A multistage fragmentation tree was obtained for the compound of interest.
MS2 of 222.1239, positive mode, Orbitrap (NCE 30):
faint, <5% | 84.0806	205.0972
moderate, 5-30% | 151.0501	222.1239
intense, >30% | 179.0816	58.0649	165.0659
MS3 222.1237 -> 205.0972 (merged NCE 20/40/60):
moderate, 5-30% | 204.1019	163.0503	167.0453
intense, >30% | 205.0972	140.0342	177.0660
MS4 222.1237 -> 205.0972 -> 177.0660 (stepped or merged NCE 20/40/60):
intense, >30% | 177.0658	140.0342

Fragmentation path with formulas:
C11H16N3O2+ -(H3N)-> C11H13N2O2+ -(C2H4)-> C9H9N2O2+
Which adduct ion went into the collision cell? [M+H]+. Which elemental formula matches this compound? C11H15N3O2. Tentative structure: O=C(O)c1ccc(N2CCCNCC2)nc1.
